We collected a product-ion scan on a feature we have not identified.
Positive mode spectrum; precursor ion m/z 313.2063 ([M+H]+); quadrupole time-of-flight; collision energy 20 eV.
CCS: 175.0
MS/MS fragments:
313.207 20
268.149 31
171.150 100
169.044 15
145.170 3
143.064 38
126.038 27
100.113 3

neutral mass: 312.1984
precursor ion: C15H29N4OS+
fragments: 268.149 C13H22N3OS+, 171.150 C9H19N2O+, 143.064 C6H11N2S+
neutral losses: C2H7N (dimethylamine or ethylamine) to 268.149
formula: C15H28N4OS
rdbe: 4
groups: tertiary amine, urea, thiazole
smiles: CCC(CC)(CNC(=O)NC(C)c1nc(C)cs1)N(C)C
